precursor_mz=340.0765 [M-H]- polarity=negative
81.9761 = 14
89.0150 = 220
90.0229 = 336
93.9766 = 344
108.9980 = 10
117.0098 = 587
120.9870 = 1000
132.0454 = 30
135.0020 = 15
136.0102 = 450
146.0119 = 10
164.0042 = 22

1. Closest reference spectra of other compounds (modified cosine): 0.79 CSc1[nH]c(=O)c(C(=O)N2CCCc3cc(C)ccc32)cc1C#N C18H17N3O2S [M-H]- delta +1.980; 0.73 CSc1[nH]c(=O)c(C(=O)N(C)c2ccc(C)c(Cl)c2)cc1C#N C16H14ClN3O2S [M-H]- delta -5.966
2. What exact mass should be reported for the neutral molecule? 341.0834
3. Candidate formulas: C17H15N3O3S (+1.1 ppm), C12H22Cl2N3O2P (+3.2 ppm), C16H18Cl2FN3 (-7.1 ppm); 84 CHNOPSFCl formulas within 10 ppm
4. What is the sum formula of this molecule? C17H15N3O3S
5. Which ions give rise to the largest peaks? 136.0102 C6H4N2S-, 120.9870 C5HN2S-, 117.0098 C6HN2O-
6. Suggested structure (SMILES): C(#N)c1cc(C(=O)N2CCc3cc(OC)ccc32)c(=O)[nH]c1SC
7. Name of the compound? 5-(5-methoxy-2,3-dihydro-1H-indole-1-carbonyl)-2-(methylsulfanyl)-6-oxo-1,6-dihydropyridine-3-carbonitrile
8. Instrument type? Bruker timsTOF Pro 2
9. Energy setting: 60 eV
10. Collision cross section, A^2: 184.3
